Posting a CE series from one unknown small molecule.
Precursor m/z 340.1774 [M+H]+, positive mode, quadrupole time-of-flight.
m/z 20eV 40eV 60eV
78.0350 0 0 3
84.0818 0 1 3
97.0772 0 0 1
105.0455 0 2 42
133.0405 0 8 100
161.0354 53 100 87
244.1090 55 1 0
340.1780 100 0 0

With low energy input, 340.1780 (C18H22N5O2+) is the prominent product ion; with high energy input, 133.0405 (C7H5N2O+) is.
Q: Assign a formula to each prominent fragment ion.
244.1090 C13H14N3O2+; 161.0354 C8H5N2O2+; 133.0405 C7H5N2O+; 105.0455 C6H5N2+
From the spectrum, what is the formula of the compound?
C18H21N5O2
Which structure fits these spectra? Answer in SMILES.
CCc1nccn1C1CCCN(C(=O)c2ccc3[nH]c(=O)[nH]c3c2)C1
Compound:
5-[3-(2-ethyl-1H-imidazol-1-yl)piperidine-1-carbonyl]-2,3-dihydro-1H-1,3-benzodiazol-2-one
